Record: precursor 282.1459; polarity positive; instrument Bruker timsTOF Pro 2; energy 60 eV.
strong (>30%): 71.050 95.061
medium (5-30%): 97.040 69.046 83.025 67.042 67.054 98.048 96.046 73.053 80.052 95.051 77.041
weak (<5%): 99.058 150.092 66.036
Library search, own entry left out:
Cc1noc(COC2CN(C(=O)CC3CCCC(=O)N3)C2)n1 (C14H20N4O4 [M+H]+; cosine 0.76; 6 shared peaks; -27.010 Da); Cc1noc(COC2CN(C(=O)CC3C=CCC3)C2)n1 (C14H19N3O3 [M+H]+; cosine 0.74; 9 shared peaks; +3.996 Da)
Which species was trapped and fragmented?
[M+H]+
Formula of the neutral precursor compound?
C13H19N3O4
Label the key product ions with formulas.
98.048 C4H6N2O+, 97.040 C4H5N2O+, 95.061 C5H7N2+, 83.025 C3H3N2O+, 71.050 C4H7O+, 69.046 C3H5N2+, 67.054 C5H7+, 67.042 C4H5N+
Inferred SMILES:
Cc1noc(COC2CN(C(=O)CC3CCCO3)C2)n1
